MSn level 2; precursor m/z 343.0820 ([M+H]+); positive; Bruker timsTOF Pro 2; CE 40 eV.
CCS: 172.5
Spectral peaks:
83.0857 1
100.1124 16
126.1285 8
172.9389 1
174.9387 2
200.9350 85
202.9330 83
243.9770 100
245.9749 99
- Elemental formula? C15H20BrFN2O
- Predicted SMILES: CC1CCCN(CCNC(=O)c2cc(Br)ccc2F)C1
